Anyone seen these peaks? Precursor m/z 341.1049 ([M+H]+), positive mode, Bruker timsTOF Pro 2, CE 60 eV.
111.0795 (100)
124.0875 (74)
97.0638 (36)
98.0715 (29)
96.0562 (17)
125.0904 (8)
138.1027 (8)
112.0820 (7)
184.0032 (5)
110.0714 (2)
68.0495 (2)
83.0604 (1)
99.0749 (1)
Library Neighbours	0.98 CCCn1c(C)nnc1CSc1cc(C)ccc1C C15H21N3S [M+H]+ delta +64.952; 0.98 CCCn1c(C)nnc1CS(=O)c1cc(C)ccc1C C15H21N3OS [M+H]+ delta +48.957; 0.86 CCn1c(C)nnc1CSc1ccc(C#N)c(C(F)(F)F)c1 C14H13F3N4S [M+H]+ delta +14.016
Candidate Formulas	C14H22F2O3S2 (-0.6 ppm), C11H19Cl2FN6O (-1.5 ppm), C15H15F3N4S (+2.0 ppm), C17H16N4O2S (-5.2 ppm), C20H20OS2 (+6.1 ppm); 89 CHNOPSFCl formulas within 10 ppm
Formula	C15H15F3N4S
Smiles	CCCn1c(C)nnc1CSc1ccc(C#N)c(C(F)(F)F)c1
